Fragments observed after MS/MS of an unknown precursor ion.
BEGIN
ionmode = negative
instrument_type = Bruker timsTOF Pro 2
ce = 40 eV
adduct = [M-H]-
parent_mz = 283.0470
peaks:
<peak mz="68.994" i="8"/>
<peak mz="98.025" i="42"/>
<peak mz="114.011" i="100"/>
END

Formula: C10H12ClF3N2O2
Smiles: Cn1cc(Cl)cc1C(=O)NCC(C)(O)C(F)(F)F
